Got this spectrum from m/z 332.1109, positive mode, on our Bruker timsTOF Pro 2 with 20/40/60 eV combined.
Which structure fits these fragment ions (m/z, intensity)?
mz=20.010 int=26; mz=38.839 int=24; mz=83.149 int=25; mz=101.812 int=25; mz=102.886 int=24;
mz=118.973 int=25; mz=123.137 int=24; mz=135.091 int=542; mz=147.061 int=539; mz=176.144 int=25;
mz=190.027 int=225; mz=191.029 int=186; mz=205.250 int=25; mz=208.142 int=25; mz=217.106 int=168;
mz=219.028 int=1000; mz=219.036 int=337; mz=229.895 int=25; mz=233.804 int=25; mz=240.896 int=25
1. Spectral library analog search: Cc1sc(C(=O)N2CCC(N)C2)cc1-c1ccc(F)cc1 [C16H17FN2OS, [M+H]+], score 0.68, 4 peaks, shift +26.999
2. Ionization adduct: [M+H-H2O]+
3. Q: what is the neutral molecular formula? C18H20FNO3S
4. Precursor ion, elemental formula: C18H19FNO2S+
5. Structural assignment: Cc1sc(C(=O)NCC2(O)CCOCC2)cc1-c1ccc(F)cc1
